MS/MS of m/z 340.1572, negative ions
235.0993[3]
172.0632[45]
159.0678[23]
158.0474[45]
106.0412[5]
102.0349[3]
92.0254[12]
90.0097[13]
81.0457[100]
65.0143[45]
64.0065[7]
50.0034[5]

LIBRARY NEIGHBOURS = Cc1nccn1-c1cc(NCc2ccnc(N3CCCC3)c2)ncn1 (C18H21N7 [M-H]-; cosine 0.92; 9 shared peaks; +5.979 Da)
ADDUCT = [M-H]-
CANDIDATE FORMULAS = C18H28FNS2 (-0.7 ppm), C21H19N5 (+1.3 ppm), C10H21F6N5O (-1.6 ppm), C11H25FN5O4P (+4.9 ppm); 20 CHNOPSFCl formulas within 5 ppm
FORMULA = C21H19N5
SMILES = Cc1nccn1-c1cc(NC(c2ccccc2)c2ccccc2)ncn1
INSTRUMENT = Orbitrap ID-X
COLLISION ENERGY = NCE 60%
